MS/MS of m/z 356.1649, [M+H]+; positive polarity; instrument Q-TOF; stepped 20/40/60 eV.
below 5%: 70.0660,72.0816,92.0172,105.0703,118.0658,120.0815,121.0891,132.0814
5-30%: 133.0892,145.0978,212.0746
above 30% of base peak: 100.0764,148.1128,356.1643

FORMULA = C16H25N3O4S
SMILES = C1COCCN1CC(=O)NC(C)c1ccc(S(=O)(=O)N(C)C)cc1
